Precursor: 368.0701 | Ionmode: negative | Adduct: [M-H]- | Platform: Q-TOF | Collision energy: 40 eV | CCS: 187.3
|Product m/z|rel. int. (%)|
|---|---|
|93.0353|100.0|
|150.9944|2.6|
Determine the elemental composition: C20H16ClNO4. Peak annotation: 93.0353 C6H5O-. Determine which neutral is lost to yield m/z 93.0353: C14H10ClNO3. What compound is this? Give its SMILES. O=C(NC1COc2c(Cl)cccc21)c1occc1COc1ccccc1.
